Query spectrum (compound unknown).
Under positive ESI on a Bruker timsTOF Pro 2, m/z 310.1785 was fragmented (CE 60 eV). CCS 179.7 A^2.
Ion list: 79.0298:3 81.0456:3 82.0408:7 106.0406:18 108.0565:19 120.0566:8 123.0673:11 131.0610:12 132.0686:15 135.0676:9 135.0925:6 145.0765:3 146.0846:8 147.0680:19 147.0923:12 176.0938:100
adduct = [M+H]+
precursor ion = C16H20N7+
formula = C16H19N7
name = 2-(1-{2,5-dimethyl-[1,2,4]triazolo[1,5-a]pyrimidin-7-yl}azetidin-3-yl)-4,6-dimethylpyrimidine
smiles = Cc1cc(C)nc(C2CN(c3cc(C)nc4nc(C)nn34)C2)n1
